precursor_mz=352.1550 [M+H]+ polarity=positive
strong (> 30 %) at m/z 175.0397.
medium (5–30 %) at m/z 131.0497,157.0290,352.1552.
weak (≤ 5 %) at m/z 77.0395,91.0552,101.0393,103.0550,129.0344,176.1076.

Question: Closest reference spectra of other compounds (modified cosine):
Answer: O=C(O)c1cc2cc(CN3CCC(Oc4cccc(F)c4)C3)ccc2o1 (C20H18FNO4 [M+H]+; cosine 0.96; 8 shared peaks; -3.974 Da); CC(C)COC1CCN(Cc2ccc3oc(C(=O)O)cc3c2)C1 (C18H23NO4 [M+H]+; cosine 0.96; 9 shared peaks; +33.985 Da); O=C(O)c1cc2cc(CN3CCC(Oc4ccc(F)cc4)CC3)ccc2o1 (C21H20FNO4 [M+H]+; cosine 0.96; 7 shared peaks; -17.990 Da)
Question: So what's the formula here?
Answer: C21H21NO4
Question: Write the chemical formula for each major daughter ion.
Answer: 175.0397 C10H7O3+, 157.0290 C10H5O2+, 131.0497 C9H7O+, 77.0395 C6H5+
Question: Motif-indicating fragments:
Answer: 77.0395 = phenyl
Question: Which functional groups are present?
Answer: carboxylic acid, tertiary amine, benzene ring, morpholine, furan
Question: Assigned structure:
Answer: CC1COC(c2ccccc2)CN1Cc1ccc2oc(C(=O)O)cc2c1
Question: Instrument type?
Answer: Bruker timsTOF Pro 2
Question: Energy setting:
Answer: stepped 20/40/60 eV
Question: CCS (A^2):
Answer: 190.2
